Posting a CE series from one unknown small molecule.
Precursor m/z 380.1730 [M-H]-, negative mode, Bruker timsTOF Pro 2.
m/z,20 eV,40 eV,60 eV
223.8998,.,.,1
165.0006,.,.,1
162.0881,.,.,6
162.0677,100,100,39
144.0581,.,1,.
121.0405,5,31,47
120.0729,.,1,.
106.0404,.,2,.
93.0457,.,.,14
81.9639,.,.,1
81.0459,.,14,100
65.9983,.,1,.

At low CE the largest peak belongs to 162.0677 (C8H8N3O-); by high CE, 81.0459 (C4H5N2-) is largest.
{"fragments": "162.0677 C8H8N3O-, 93.0457 C5H5N2-, 81.0459 C4H5N2-", "formula": "C20H23N5O3", "smiles": "Cc1cnn(Cc2cc(C(=O)Nc3ccccc3N3CCC(O)CC3)no2)c1", "name": "N-[2-(4-hydroxypiperidin-1-yl)phenyl]-5-[(4-methyl-1H-pyrazol-1-yl)methyl]-1,2-oxazole-3-carboxamide"}
